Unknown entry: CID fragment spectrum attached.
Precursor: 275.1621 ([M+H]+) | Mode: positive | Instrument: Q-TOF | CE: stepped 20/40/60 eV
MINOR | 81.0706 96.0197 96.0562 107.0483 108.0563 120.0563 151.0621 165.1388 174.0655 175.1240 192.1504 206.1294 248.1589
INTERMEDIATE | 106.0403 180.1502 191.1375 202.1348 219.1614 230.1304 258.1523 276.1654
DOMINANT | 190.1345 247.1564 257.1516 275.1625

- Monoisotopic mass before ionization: 274.1542
- Detected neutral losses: H2O (water) to 257.1516
- Determine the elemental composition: C13H18N6O
- How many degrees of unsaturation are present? 8
- Suggested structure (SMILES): O=C(Nc1cc(CC2CCCCC2)n[nH]1)c1c[nH]nn1
